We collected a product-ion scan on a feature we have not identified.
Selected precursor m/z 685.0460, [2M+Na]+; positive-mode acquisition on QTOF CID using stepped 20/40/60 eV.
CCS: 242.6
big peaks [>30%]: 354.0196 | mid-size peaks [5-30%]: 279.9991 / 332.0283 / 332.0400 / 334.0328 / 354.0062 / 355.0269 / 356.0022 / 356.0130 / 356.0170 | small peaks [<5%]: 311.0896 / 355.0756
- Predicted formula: C13H14ClNO5S
- Top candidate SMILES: CC#CCN(C)S(=O)(=O)c1ccc(OCC(=O)O)c(Cl)c1
